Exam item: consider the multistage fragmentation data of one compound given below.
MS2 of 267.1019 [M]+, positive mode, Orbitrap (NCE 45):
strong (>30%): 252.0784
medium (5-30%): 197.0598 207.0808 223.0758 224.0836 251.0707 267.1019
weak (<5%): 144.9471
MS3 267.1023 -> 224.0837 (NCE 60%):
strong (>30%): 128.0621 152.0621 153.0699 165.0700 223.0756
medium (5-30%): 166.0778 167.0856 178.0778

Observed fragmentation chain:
C17H15O3+ -(C2H3O)-> C15H12O2+
Give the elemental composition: C17H15O3+. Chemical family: Flavonoids / O-methylated flavonoids. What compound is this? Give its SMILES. COc1c(C)c(O)cc2[o+]c(-c3ccccc3)ccc12. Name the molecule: Dracorhodin. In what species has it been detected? Calamus draco.
